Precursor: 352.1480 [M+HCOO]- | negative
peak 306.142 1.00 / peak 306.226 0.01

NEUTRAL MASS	307.1496
CANDIDATE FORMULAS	C16H19F2N3O (+0.6 ppm), C18H23ClFN (-1.7 ppm), C10H21N5O6 (+2.0 ppm), C19H18FN3 (+4.3 ppm); 12 CHNOPSFCl formulas within 5 ppm
FORMULA	C16H19F2N3O
FRAGMENTS	306.142 C16H18F2N3O-
GROUPS	amide, benzene ring, imidazole
SMILES	N(CCc1nc2ccccc2[nH]1)C(=O)C1CCCC(F)(F)C1
INSTRUMENT	Orbitrap ID-X
COLLISION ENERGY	NCE 15%
